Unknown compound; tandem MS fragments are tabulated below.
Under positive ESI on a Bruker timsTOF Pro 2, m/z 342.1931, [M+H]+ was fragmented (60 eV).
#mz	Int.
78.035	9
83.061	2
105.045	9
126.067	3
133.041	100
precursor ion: C18H24N5O2+
formula: C18H23N5O2
groups: amide; nitrile; pyrazole
smiles: c1(NC(=O)c2ccc(C#N)n2C)c(C)n(C)n(C2CCCCC2)c1=O
